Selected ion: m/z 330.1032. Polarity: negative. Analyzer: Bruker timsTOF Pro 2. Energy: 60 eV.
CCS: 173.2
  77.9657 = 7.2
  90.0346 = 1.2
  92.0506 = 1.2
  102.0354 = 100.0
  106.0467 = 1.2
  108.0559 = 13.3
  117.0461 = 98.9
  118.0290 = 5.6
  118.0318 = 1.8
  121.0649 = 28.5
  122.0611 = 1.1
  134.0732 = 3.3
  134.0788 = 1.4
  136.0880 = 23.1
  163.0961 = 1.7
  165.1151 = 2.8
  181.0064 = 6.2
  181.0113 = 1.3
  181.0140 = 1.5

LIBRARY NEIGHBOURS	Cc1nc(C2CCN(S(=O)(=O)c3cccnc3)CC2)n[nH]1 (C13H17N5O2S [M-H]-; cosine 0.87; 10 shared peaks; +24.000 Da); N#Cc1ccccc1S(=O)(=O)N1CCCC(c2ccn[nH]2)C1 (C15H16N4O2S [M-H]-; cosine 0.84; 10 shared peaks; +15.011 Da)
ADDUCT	[M-H]-
NEUTRAL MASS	331.1103
FORMULA	C15H17N5O2S
GROUPS	nitrile; sulfonamide; benzene ring; piperidine
SMILES	Cc1nc(C2CCN(S(=O)(=O)c3ccccc3C#N)CC2)n[nH]1
NAME	2-{[4-(5-methyl-1H-1,2,4-triazol-3-yl)piperidin-1-yl]sulfonyl}benzonitrile
